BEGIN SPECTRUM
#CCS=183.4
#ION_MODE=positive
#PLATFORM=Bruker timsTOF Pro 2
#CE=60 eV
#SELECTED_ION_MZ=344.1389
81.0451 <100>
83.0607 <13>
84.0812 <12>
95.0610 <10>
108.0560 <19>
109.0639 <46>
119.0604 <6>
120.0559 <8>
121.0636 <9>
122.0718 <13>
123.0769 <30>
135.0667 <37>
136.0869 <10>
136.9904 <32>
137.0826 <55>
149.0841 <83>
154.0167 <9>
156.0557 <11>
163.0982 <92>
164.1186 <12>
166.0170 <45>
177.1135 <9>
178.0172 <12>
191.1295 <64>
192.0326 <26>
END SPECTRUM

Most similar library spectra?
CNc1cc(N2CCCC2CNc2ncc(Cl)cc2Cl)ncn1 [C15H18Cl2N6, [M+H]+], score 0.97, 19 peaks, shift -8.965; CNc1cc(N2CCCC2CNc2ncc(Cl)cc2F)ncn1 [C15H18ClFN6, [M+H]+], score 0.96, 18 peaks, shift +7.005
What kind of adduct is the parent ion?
[M+H]+
Proposed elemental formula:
C16H18ClN7
Translate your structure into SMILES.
CNc1cc(N2CCCC2CNc2ncc(C#N)cc2Cl)ncn1
